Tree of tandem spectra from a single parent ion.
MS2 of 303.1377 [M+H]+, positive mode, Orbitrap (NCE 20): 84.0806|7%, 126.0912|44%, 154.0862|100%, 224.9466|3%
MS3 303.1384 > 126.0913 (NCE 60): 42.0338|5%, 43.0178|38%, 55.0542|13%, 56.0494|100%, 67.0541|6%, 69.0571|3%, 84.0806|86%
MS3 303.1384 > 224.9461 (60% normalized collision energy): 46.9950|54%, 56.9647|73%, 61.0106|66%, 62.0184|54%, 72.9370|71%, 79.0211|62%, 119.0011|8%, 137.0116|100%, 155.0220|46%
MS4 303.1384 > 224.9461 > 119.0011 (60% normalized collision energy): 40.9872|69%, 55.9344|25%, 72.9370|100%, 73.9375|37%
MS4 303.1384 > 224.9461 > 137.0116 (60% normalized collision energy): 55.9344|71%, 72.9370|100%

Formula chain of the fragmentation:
C13H23N2O4S+ -(C6H11NO3S)-> C7H12NO+
- What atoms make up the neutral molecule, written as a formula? C13H22N2O4S
- Compound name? 1-acetyl-N-[(1-methanesulfonylcyclopropyl)methyl]piperidine-2-carboxamide
- Top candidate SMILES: CC(=O)N1CCCCC1C(=O)NCC1(S(C)(=O)=O)CC1
